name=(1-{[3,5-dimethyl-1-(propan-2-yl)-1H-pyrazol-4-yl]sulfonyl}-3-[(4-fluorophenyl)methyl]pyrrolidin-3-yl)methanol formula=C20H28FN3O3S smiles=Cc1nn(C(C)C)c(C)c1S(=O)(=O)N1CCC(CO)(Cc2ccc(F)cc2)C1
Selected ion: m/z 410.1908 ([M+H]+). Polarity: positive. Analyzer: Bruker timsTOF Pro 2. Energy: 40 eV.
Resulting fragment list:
strong (>30%): 109.0455 [C7H6F+] 159.0228 192.1188 [C12H15FN+]
medium (5-30%): 97.0768 [C5H9N2+] 190.1034 [C12H13FN+] 191.1106 201.0702 208.1136 [C12H15FNO+] 210.1293 [C12H17FNO+] 368.1444 [C17H23FN3O3S+] 410.1913 [C20H29FN3O3S+]
weak (<5%): 82.0658 [C5H8N+] 147.0612 [C10H8F+] 163.0926 [C11H12F+] 175.0922 [C12H12F+] 350.1340 [C17H21FN3O2S+]
Ion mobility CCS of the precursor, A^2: 190.8
